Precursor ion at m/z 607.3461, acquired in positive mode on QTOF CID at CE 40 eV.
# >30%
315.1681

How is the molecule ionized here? [2M+Na]+
Write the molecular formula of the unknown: C16H24N2O3
